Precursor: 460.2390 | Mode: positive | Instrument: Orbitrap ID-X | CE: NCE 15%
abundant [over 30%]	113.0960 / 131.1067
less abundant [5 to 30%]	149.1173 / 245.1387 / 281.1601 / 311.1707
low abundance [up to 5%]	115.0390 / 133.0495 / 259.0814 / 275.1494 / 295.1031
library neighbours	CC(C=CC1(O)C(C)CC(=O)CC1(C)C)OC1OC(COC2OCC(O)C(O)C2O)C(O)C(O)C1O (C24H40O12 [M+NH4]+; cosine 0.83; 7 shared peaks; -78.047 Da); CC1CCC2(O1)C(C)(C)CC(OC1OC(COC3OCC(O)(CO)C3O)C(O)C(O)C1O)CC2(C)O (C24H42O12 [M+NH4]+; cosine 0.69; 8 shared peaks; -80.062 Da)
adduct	[M+NH4]+
candidate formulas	C18H34O12 (+0.3 ppm), C18H33F3N4OS2 (+0.9 ppm), C19H33ClF2N2O5 (+1.3 ppm), C22H32ClFN2O4 (+3.9 ppm), C21H32FN2O5P (+4.3 ppm); 76 CHNOPSFCl formulas within 5 ppm
formula	C18H34O12
fragments	311.1707 C13H27O8+, 281.1601 C12H25O7+, 149.1173 C7H17O3+, 131.1067 C7H15O2+, 113.0960 C7H13O+
class	Fatty acyl glycosides
smiles	CC(C)C(O)(CO)CCOC1OC(COC2OCC(O)(CO)C2O)C(O)C(O)C1O
